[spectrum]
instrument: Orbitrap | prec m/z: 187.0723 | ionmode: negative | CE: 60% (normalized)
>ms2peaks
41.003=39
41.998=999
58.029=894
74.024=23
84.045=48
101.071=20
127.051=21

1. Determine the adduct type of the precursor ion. [M-H]-
2. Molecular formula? C7H12N2O4
3. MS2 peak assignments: 84.045 C4H6NO-, 58.029 C2H4NO-, 41.998 CNO-, 41.003 C2HO-
4. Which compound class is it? Amino acids, peptides, and analogues
5. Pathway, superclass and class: Amino acids and Peptides; Small peptides
6. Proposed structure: CC(=O)NC(CCC(N)=O)C(=O)O
7. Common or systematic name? N-Acetyl-L-glutamine
8. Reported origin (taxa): Caenorhabditis elegans
